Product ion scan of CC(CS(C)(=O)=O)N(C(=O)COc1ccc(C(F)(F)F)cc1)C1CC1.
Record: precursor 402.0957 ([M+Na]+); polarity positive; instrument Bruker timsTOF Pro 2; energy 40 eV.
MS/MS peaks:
68.049 8
69.058 4
83.073 12
98.060 40
99.068 3
124.076 16
138.091 44
139.100 32
300.120 100
402.092 5
Ion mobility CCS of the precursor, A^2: 178.6
